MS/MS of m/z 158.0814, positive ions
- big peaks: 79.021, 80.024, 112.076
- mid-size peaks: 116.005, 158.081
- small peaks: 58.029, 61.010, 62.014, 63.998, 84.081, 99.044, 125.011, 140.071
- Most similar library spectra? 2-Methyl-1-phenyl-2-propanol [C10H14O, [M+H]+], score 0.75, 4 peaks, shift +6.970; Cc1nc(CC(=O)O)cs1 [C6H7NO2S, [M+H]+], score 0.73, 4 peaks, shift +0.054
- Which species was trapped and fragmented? [M+H]+
- Neutral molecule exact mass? 157.0739
- Which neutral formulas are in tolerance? C7H11NO3 (+1.5 ppm)
- Composition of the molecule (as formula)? C7H11NO3
- MS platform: Orbitrap ID-X
- CE: NCE 20%
